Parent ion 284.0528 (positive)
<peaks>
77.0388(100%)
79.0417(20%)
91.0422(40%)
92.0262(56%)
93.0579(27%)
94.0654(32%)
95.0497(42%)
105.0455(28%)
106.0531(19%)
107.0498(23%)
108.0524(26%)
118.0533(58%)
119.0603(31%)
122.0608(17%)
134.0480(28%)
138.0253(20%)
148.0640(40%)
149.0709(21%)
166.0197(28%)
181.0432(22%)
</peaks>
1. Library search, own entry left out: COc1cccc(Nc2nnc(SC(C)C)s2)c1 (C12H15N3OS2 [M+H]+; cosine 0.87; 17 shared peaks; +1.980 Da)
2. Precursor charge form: [M+H]+
3. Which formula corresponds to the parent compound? C11H13N3O2S2
4. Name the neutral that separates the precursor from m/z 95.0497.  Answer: C5H7N3OS2
5. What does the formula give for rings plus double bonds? 7
6. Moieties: alcohol; methoxy; aniline nitrogen; thioether; benzene ring
7. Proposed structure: COc1cccc(Nc2nnc(SCCO)s2)c1
8. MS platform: Bruker timsTOF Pro 2
9. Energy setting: 60 eV
10. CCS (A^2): 163.7
